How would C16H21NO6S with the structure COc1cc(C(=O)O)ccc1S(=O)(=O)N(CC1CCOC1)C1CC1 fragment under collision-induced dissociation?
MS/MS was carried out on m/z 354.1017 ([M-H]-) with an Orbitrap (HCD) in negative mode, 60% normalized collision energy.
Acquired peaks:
Peak m/z;RelativeIntensity;annotation
63.9619;100;O2S-
64.9698;22;HO2S-
91.0183;5;C6H3O-
95.0134;3;
105.0341;3;C7H5O-
121.0288;4;C7H5O2-
139.9933;7;C6H4O2S-
141.0011;4;C6H5O2S-
168.9959;12;C7H5O3S-
170.0039;8;C7H6O3S-
204.0692;5;C8H14NO3S-
